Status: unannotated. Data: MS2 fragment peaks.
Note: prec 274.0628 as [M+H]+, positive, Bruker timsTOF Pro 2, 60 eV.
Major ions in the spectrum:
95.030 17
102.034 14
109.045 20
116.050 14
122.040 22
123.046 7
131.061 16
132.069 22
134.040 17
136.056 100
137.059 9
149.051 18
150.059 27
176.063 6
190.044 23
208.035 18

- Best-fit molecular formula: C11H10F3N3S
- Record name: 3-[(2,2-difluoroethyl)sulfanyl]-5-(2-fluorophenyl)-4-methyl-4H-1,2,4-triazole
- Structure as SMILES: Cn1c(SCC(F)F)nnc1-c1ccccc1F
